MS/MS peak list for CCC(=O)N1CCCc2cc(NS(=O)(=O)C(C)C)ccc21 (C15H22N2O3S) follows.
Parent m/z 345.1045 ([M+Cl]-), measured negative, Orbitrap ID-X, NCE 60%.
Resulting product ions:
173.0721 = 178, 202.1113 = 1000, 203.1191 = 528, 309.1295 = 84
